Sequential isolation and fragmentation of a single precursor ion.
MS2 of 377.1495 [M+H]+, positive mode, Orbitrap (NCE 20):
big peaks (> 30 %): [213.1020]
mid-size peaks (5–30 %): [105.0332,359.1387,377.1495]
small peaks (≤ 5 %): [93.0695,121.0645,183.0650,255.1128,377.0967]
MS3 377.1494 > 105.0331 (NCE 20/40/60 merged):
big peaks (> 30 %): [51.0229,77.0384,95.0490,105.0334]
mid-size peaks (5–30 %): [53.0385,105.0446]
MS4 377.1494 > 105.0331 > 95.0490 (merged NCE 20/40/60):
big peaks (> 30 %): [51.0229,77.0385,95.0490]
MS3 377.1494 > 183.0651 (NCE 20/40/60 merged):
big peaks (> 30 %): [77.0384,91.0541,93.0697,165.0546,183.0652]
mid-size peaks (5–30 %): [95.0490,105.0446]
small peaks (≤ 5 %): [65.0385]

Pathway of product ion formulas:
C22H21N2O4+ -(C15H16N2O3)-> C7H5O+
Anyone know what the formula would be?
C22H20N2O4
Identify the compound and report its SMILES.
O=C(Nc1cccc(NC(=O)C2C3CC4OC(=O)C2C4C3)c1)c1ccccc1
